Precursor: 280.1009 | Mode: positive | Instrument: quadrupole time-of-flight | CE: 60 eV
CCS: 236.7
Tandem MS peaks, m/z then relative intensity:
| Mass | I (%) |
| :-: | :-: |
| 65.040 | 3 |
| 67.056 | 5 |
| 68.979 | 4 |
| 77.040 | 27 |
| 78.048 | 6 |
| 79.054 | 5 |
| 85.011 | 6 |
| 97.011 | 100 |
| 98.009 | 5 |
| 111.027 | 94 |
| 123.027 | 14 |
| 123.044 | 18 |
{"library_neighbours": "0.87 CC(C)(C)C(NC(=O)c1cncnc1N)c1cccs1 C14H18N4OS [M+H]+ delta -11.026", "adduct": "[M+H]+", "formula": "C14H17NO3S", "fragments": "123.044 C7H7O2+; 123.027 C7H7S+; 111.027 C6H7S+; 97.011 C5H5S+; 77.040 C6H5+", "smiles": "Cc1cc(C(=O)NC(CCO)c2cccs2)c(C)o1", "name": "N-[3-hydroxy-1-(thiophen-2-yl)propyl]-2,5-dimethylfuran-3-carboxamide"}
